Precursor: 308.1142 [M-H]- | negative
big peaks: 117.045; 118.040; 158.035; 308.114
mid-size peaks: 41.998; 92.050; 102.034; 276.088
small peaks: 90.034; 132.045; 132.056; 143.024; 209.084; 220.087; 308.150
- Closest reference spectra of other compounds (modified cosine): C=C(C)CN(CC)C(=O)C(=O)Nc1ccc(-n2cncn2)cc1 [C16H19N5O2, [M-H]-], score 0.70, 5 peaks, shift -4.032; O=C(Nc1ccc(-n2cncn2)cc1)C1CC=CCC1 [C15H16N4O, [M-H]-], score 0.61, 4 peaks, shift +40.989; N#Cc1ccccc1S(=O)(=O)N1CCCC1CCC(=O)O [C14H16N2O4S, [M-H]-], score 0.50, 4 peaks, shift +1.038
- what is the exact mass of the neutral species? 309.1226
- Predicted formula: C16H15N5O2
- Main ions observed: 158.035 C8H4N3O-, 118.040 C6H4N3-, 117.045 C7H5N2-
- SMILES: COc1ccccc1C=NNC(=O)Cn1nc2ccccc2n1
- MS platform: Orbitrap ID-X
- Collision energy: NCE 20/30/60 merged
